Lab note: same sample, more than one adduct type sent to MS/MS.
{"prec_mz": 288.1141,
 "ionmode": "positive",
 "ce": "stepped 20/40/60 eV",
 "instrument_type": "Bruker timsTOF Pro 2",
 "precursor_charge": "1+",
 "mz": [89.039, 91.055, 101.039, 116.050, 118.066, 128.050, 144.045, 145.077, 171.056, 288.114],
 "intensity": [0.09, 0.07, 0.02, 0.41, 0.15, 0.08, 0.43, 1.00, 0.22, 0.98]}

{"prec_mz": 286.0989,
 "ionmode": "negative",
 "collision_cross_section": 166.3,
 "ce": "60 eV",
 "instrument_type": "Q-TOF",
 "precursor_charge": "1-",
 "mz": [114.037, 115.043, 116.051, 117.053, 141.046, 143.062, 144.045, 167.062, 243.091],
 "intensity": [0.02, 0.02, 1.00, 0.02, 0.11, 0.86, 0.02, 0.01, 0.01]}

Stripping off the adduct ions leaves 287.1068 from 288.1141 as [M+H]+, 287.1062 from 286.0989 as [M-H]-.
Q: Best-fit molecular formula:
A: C18H13N3O
Q: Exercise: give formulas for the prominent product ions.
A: from the [M+H]+ precursor, 171.056 C10H7N2O+, 145.077 C9H9N2+, 144.045 C9H6NO+, 118.066 C8H8N+, 116.050 C8H6N+
Q: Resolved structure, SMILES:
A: O=C(Nc1cnc2ccccc2c1)c1cccc2cc[nH]c12
